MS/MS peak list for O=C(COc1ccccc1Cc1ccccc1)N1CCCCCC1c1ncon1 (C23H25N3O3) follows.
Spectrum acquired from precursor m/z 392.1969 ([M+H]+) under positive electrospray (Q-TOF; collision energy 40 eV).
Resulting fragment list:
strong (>30%): 91.055 [C7H7+] 98.097 [C6H12N+]
medium (5-30%): 96.081 [C6H10N+] 110.097 [C7H12N+] 179.086 [C14H11+] 180.114 [C9H14N3O+] 197.097 [C14H13O+] 294.186 [C20H24NO+]
weak (<5%): 151.087 [C8H11N2O+] 152.094 [C8H12N2O+] 166.098 [C8H12N3O+] 169.103 [C13H13+]
